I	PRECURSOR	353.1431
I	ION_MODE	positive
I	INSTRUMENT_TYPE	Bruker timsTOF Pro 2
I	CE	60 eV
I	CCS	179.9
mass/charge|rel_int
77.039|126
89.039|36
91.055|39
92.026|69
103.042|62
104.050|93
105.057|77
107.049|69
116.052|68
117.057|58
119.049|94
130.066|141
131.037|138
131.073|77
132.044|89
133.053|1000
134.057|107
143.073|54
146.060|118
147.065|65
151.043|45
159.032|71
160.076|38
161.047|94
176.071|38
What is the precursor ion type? [M+H]+
Which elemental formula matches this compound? C16H18F2N4O3
Annotated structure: FC(F)CC1COCCN1C(=O)c1cn(-c2cccc(OC)c2)nn1
